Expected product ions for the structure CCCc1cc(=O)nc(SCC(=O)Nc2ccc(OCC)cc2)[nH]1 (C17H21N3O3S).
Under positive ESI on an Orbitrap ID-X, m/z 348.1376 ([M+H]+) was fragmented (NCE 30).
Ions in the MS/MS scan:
Big peaks: 183.0582 [C8H11N2OS+], 211.0532 [C9H11N2O2S+]
Mid-size peaks: 124.0753 [C7H10NO+], 138.0908 [C8H12NO+]
Small peaks: 135.0435 [C8H7O2+], 179.1174, 195.0648
